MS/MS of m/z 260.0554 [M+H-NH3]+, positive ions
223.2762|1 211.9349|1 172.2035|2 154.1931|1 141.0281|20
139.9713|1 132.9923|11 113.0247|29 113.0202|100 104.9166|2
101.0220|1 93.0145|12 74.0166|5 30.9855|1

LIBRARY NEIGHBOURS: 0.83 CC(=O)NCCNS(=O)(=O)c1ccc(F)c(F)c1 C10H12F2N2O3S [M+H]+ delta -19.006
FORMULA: C11H14F2N2O2S
GROUPS: primary amine, sulfonamide, benzene ring, piperidine, aryl fluoride
SMILES: NC1CCCN(S(=O)(=O)c2ccc(F)c(F)c2)C1
INSTRUMENT: Bruker timsTOF Pro 2
COLLISION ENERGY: 60 eV
CCS: 146.7
